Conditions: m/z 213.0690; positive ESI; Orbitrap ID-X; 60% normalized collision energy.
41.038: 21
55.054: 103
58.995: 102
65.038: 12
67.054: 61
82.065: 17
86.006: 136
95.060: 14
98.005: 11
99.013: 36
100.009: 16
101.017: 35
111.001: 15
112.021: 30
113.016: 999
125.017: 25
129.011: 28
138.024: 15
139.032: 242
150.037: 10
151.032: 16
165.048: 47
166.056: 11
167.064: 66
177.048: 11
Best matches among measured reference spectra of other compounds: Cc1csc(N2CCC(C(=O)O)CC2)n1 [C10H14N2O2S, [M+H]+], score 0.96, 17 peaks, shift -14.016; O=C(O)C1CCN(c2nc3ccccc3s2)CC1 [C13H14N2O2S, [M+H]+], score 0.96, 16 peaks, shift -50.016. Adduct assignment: [M+H]+. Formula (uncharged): C9H12N2O2S. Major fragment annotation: 167.064 C8H11N2S+, 165.048 C8H9N2S+, 139.032 C6H7N2S+, 113.016 C4H5N2S+, 101.017 C3H5N2S+, 86.006 C3H4NS+, 67.054 C5H7+, 55.054 C4H7+. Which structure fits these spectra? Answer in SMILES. O=C(O)C1CCN(c2nccs2)CC1.
